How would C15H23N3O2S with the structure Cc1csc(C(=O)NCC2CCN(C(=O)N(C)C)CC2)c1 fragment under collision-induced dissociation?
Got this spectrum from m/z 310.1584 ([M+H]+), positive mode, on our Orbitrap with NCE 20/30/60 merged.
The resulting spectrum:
faint (0-5%): [154.0322, 98.0964]
moderate (5-30%): [310.1587, 72.0441]
intense (30-100%): [125.0053, 265.1006]
